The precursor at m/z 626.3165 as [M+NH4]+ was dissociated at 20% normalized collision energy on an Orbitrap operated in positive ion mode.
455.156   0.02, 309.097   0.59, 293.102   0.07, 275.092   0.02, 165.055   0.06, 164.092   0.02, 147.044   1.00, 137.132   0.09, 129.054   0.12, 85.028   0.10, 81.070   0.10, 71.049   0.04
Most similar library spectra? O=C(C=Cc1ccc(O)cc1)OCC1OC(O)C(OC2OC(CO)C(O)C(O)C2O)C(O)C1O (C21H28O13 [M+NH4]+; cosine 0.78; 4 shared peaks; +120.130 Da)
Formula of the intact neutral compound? C31H44O12
Product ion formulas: 309.097 C15H17O7+; 147.044 C9H7O2+; 129.054 C6H9O3+; 85.028 C4H5O2+; 81.070 C6H9+
Which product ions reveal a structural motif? 147.044 = coumaroyl acylium
Candidate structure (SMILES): CC(C)=CCCC(C)=CCOC1OC(CO)C(OC(=O)C=Cc2ccc(O)cc2)C(OC2OC(C)C(O)C(O)C2O)C1O
Title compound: ligurobustoside C
What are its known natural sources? Ligustrum robustum, Ligustrum pricei
